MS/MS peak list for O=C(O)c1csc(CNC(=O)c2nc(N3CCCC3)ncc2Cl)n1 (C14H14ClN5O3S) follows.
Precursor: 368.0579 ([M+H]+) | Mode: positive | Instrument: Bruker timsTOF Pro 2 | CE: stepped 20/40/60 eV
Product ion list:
high [above 30% of base peak]: 140.0017 182.0486 368.0584. mid [5-30%]: 98.0064 112.9906 180.0330 350.0477.
